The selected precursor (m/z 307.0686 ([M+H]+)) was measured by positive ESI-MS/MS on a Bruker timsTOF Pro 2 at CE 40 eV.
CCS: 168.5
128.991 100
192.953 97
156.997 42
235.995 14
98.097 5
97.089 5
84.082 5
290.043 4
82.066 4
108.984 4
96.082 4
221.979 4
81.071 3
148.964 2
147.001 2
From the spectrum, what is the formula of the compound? C12H16ClFN2O2S
Fragment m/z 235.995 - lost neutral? C4H9N
What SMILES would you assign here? Clc1cc(S(=O)(=O)N2CCCCC2CN)ccc1F
